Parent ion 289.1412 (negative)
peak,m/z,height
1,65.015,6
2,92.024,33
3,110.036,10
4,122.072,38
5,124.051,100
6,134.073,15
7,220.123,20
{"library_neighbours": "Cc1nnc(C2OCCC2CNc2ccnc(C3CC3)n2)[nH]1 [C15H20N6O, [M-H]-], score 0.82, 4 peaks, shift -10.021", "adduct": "[M-H]-", "formula": "C13H18N6O2", "smiles": "COc1ccnc(NCC2CCOC2c2nnc(C)[nH]2)n1", "instrument": "Bruker timsTOF Pro 2", "collision_energy": "40 eV", "ccs": "171.7"}
